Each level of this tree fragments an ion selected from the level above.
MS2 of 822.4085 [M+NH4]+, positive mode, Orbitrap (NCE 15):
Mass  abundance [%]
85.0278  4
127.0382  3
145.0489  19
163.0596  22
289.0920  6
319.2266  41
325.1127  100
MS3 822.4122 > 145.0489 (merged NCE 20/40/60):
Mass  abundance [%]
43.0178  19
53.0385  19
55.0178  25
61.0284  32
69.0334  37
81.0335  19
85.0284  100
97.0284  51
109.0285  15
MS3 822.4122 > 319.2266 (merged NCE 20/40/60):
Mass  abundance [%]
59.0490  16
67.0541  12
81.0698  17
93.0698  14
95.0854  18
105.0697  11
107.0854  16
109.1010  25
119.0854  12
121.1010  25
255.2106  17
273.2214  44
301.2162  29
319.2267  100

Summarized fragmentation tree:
C38H64NO18+ -(C32H55NO14)-> C6H9O4+
C38H64NO18+ -(C18H33NO15)-> C20H31O3+
- Molecular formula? C38H60O18
- Chemical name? Rebaudioside B
- Translate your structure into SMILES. C1(OC23CCC4C(CCC5C(C)(C(=O)O)CCCC45C)(CC2=C)C3)OC(CO)C(O)C(OC2OC(CO)C(O)C(O)C2O)C1OC1OC(CO)C(O)C(O)C1O
- Identify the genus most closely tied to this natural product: Stevia
